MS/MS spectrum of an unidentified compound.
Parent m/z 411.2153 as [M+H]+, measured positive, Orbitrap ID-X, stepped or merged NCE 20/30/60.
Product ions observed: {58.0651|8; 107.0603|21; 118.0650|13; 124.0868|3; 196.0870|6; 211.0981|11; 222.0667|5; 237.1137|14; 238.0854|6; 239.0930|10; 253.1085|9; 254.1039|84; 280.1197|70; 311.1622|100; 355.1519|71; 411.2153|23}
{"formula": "C21H26N6O3", "smiles": "CN(CCNc1ccc2ncc(-c3ccc(C(N)=O)cc3)n2n1)C(=O)OC(C)(C)C"}
